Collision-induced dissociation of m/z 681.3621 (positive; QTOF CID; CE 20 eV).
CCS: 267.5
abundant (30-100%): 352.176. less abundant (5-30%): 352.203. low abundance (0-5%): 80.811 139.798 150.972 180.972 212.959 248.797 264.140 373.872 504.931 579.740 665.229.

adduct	[2M+Na]+
formula	C17H23N5O2
precursor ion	C34H46N10NaO4+
